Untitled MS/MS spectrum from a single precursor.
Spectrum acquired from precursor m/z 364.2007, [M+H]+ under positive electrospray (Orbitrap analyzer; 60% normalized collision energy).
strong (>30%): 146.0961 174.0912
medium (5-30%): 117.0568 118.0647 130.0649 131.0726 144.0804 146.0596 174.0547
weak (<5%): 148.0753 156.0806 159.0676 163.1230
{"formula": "C22H25N3O2", "smiles": "CCOc1cccc2[nH]cc(CC(=O)NCC3(c4ccccn4)CCC3)c12"}
